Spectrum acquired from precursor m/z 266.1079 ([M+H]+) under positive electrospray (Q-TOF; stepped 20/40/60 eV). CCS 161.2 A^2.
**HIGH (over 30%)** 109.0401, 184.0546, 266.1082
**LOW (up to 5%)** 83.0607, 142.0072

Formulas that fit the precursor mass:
C6H10F3N9 (-1.9 ppm), C11H15N5OS (+3.4 ppm), C10H17ClFN3O2 (+4.9 ppm), C5H15ClF3N7 (-8.8 ppm); 18 CHNOPSFCl formulas within 10 ppm
What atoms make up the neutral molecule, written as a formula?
C11H15N5OS
Major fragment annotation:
184.0546 C7H10N3OS+, 109.0401 C5H5N2O+
Translate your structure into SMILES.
CC(C)Cc1nnc(NC(=O)c2ccnn2C)s1
